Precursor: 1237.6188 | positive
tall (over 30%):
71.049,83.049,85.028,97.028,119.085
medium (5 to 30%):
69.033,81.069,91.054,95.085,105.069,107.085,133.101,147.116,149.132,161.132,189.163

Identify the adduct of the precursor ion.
[M+H]+
Write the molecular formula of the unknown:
C59H96O27
Precursor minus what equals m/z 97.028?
C54H92O25
Predicted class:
Lipids and lipid-like molecules > Prenol lipids
What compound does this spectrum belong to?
Cauloside F
Structure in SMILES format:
CC1OC(OCC2OC(OCC3OC(OC(=O)C45CCC(C)(C)CC4C4=CCC6C7(C)CCC(OC8OCC(O)C(O)C8OC8OC(CO)C(O)C(O)C8O)C(C)(CO)C7CCC6(C)C4(C)CC5)C(O)C(O)C3O)C(O)C(O)C2O)C(O)C(O)C1O
Most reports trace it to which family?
Ranunculaceae
Instrument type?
Orbitrap ID-X
Collision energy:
NCE 60%
